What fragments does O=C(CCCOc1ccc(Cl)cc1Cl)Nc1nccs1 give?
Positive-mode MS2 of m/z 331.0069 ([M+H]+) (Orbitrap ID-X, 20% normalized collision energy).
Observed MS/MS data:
TALL, over 30%:
101.0166,331.0067
MEDIUM, 5 to 30%:
169.0430,230.9975
SHORT, up to 5%:
69.0333
